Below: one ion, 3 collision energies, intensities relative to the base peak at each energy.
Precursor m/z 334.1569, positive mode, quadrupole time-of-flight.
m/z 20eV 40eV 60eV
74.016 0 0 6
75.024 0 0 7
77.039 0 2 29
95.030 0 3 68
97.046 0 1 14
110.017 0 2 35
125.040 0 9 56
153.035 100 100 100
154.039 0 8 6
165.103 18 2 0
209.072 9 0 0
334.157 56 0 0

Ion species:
[M+H]+
Fragment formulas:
153.035 C8H6FO2+; 125.040 C7H6FO+; 97.046 C6H6F+; 95.030 C6H4F+; 77.039 C6H5+
Top-ranked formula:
C17H20FN3O3
Propose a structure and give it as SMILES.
COc1ccc(C(=O)NC2CCC(Cc3nnc(C)o3)C2)cc1F
Name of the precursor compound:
3-fluoro-4-methoxy-N-[(1S,3R)-3-[(5-methyl-1,3,4-oxadiazol-2-yl)methyl]cyclopentyl]benzamide
